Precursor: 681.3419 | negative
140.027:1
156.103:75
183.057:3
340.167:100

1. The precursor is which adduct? [2M-H]-
2. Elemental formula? C19H23N3O3
3. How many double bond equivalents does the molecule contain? 10
4. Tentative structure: O=C(O)CCC1CCCN(C(=O)Cc2ccc(-n3cccn3)cc2)C1
5. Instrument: Bruker timsTOF Pro 2
6. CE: 40 eV
7. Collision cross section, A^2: 253.0
